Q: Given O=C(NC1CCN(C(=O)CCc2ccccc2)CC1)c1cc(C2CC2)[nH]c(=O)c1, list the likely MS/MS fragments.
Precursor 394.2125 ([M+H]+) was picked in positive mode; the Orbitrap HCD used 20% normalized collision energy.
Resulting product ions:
84.0807:12 (C5H10N+)
105.0698:5 (C8H9+)
216.1388:4 (C14H18NO+)
262.1553:100 (C14H20N3O2+)
394.2129:82 (C23H28N3O3+)
